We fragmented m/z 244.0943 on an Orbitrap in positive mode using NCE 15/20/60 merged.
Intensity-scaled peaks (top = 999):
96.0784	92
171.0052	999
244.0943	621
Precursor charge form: [M+Na]+
Formula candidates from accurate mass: C10H17F2NS (+0.5 ppm), C12H15NO3 (-0.5 ppm), C7H16ClN5O (+3.4 ppm), C6H16N5O2P (+4.2 ppm)
Formula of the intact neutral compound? C12H15NO3
Which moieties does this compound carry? carboxylic acid, amide, benzene ring
Any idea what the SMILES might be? c1ccc(C(=O)NC(C)(C)C)c(C(=O)O)c1
Which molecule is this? 2-(tert-butylcarbamoyl)benzoic acid
